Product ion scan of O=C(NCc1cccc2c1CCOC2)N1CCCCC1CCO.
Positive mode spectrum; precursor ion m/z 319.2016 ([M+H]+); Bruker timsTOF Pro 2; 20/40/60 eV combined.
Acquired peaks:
strong (>30%): 130.1236
medium (5-30%): 319.2020 156.1027 117.0707 112.1129 95.0862
weak (<5%): 147.0812 115.0550
